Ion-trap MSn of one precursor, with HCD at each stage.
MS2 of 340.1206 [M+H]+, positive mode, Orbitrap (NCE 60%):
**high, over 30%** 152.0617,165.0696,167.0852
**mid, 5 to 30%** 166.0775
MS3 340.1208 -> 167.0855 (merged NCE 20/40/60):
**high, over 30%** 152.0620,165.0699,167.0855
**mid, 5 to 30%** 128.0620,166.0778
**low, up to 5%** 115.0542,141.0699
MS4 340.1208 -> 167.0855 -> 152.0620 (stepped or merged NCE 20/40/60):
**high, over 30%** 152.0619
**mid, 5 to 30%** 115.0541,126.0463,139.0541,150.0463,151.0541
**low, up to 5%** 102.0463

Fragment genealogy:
C19H19ClN3O+ -(C6H8ClN3O)-> C13H11+ -(CH3)-> C12H8+
Question: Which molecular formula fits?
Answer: C19H18ClN3O
Question: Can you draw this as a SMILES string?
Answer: Cc1c(Cl)c(C(=O)NC(c2ccccc2)c2ccccc2)nn1C
